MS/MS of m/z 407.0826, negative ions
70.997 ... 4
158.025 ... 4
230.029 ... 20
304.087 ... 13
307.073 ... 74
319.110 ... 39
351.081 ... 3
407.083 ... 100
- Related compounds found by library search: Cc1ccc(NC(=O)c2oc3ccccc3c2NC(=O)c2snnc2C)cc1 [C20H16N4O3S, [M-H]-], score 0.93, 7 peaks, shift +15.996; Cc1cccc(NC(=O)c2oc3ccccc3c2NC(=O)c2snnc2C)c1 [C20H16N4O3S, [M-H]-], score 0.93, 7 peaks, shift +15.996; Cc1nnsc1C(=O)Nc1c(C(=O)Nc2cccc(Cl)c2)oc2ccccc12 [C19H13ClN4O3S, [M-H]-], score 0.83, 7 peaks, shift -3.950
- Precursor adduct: [M-H]-
- Give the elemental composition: C20H16N4O4S
- Annotate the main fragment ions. 307.073 C17H11N2O4-; 158.025 C9H4NO2-
- Groups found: amide, methoxy, benzene ring, furan
- Putative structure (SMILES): COc1ccc(NC(=O)c2oc3ccccc3c2NC(=O)c2snnc2C)cc1
- Identify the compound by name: N-{2-[(4-methoxyphenyl)carbamoyl]-1-benzofuran-3-yl}-4-methyl-1,2,3-thiadiazole-5-carboxamide
- Which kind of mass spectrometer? Bruker timsTOF Pro 2
- Collision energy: 20 eV
- CCS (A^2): 197.9
